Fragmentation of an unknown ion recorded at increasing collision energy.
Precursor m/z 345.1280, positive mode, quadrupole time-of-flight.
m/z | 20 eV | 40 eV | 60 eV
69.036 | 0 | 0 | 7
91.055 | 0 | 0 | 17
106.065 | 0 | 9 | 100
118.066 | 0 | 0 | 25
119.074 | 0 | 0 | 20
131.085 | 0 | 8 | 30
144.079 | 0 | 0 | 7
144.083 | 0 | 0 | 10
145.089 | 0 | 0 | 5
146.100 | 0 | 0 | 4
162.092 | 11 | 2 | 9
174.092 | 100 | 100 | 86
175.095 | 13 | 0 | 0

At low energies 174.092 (C11H12NO+) dominates the spectrum; 106.065 (C7H8N+) does so at high energies.
Question: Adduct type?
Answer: [M+H]+
Question: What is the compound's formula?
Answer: C18H20N2O3S
Question: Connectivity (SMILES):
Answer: Cc1occc1SCC(=O)NCc1ccc(N2CCCC2=O)cc1
Question: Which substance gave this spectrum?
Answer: 2-[(2-methylfuran-3-yl)sulfanyl]-N-{[4-(2-oxopyrrolidin-1-yl)phenyl]methyl}acetamide
